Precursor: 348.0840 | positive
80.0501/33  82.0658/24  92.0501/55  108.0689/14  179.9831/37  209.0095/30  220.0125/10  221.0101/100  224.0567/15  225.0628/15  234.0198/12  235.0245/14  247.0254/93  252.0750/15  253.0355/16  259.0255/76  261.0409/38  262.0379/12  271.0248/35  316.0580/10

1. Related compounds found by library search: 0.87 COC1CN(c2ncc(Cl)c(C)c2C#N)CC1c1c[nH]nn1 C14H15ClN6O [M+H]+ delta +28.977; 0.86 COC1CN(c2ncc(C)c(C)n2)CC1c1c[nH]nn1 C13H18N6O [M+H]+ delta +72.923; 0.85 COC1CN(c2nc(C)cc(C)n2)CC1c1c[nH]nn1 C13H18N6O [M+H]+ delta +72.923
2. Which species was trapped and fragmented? [M+H]+
3. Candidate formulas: C13H13ClF3N5O (+1.9 ppm), C13H21ClF3NS2 (+3.2 ppm), C8H16ClF2N7O2S (+7.0 ppm); 95 CHNOPSFCl formulas within 10 ppm
4. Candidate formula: C13H13ClF3N5O
5. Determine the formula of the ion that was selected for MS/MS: C13H14ClF3N5O+
6. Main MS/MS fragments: 261.0409 C11H9ClF3N2+, 259.0255 C11H7ClF3N2+, 247.0254 C10H7ClF3N2+, 221.0101 C8H5ClF3N2+, 179.9831 C6H2ClF3N+
7. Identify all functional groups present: methoxy; pyridine; pyrrolidine; trifluoromethyl; aryl chloride
8. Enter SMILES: COC1CN(c2ncc(C(F)(F)F)cc2Cl)CC1c1c[nH]nn1
9. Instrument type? Bruker timsTOF Pro 2
10. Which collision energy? 40 eV
11. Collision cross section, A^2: 171.0
